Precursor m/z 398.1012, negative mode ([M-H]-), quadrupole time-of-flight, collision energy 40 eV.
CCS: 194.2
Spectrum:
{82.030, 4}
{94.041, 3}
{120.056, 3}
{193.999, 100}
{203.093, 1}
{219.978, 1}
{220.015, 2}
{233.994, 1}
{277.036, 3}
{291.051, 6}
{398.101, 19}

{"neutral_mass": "399.1074", "precursor_ion": "C17H16ClF3N5O-", "fragments": "291.051 C12H11ClF3N2O-; 193.999 C7H4ClF3N-; 82.030 C4H4NO-", "formula": "C17H17ClF3N5O", "rdbe": "10", "groups": "amide, tertiary amine, benzene ring, piperazine, trifluoromethyl, aryl chloride", "smiles": "O=C(CN1CCN(c2cnccn2)CC1)Nc1ccc(Cl)c(C(F)(F)F)c1"}
